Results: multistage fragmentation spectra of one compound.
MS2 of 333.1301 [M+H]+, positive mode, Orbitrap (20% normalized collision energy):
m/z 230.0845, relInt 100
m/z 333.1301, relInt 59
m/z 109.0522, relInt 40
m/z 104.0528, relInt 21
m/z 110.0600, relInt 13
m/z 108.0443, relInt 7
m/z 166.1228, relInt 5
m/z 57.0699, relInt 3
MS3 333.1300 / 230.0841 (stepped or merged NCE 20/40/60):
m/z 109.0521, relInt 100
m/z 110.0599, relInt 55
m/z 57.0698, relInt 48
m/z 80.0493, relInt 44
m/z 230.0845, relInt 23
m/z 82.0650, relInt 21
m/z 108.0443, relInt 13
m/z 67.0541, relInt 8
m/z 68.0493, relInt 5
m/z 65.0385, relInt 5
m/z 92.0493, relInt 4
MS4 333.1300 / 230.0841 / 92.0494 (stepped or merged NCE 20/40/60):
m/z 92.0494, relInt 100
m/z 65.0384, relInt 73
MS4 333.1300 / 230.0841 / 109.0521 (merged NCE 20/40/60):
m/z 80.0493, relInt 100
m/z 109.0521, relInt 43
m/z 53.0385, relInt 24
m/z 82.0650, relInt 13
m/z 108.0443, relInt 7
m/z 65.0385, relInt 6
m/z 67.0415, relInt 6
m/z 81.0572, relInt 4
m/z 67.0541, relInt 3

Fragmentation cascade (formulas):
C14H25N2O3S2+, minus C4H9NS gives C10H16NO3S+, minus C4H10O3S gives C6H6N+
C14H25N2O3S2+, minus C4H9NS gives C10H16NO3S+, minus C4H9O2S gives C6H7NO+
Formula: C14H24N2O3S2
Smiles: CC(C)CS(=O)(=O)NCC(c1ccoc1)N1CCSCC1
